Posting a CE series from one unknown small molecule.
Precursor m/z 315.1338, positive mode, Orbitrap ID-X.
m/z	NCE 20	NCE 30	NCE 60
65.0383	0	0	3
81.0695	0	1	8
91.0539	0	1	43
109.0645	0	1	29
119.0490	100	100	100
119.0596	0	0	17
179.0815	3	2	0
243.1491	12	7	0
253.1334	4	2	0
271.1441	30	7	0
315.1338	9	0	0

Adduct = [M+H]+
Fragments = 271.1441 C16H19N2O2+, 243.1491 C15H19N2O+, 119.0596 C7H7N2+, 119.0490 C8H7O+, 91.0539 C7H7+
Formula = C17H18N2O4
Smiles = Cc1ccc(C(=O)N2CCC(c3ocnc3C(=O)O)CC2)cc1
